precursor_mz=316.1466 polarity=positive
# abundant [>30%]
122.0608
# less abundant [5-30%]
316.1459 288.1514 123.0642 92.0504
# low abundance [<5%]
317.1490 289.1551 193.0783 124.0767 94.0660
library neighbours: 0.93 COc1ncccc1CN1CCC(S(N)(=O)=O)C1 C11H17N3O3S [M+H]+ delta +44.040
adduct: [M+H]+
formula: C17H18FN3O2
fragments: 288.1514 C16H19FN3O+; 193.0783 C10H10FN2O+
rdbe: 10
smiles: COc1ncccc1CN1CCNC(=O)C1c1ccccc1F
name: 3-(2-fluorophenyl)-4-[(2-methoxypyridin-3-yl)methyl]piperazin-2-one
instrument: Bruker timsTOF Pro 2
collision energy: 20 eV
ccs: 167.2
